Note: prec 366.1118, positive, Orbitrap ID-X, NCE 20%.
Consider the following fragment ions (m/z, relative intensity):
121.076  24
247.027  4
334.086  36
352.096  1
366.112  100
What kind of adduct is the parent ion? [M+H]+
Which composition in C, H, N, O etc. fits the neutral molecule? C16H19N3O5S
Resolved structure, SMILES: c1cc(C(=O)OC)cc(S(=O)(=O)NC2CCn3nccc3C2)c1OC
